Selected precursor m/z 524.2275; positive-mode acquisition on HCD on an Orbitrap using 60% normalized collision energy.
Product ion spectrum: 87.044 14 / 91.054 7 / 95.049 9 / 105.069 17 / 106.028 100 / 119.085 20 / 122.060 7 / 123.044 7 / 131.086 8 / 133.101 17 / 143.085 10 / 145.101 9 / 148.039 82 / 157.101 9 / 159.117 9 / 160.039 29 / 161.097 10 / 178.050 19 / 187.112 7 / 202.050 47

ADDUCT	[M+H-H2O]+
FORMULA	C29H35NO9
NAME	7-deacetylpyripyropene A
SMILES	CC(=O)OCC1(C)C(OC(C)=O)CCC2(C)C1CC(O)C1(C)Oc3cc(-c4cccnc4)oc(=O)c3C(O)C21
MAIN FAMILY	Trichocomaceae
